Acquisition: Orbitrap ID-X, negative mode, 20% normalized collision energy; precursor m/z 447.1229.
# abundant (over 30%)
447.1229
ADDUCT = [M-H]-
NEUTRAL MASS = 448.1302
FORMULA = C24H21ClN4O3
